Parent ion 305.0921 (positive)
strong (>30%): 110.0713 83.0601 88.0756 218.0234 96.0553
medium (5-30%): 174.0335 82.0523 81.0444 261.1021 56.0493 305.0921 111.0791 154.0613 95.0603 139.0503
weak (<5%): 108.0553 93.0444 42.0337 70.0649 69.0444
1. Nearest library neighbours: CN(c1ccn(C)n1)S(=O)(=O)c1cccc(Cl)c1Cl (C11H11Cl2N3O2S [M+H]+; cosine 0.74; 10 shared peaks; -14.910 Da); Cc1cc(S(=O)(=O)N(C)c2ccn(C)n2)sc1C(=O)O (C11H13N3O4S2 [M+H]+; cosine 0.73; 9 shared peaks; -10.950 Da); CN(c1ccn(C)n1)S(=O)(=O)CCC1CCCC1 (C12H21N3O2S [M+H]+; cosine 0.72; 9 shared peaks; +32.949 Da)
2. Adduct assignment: [M+H]+
3. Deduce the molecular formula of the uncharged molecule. C10H16N4O5S
4. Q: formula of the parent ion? C10H17N4O5S+
5. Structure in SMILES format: Cn1nccc1C(NS(=O)(=O)N1CCOCC1)C(=O)O
6. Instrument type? Orbitrap ID-X
7. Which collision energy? NCE 15/20/60 merged
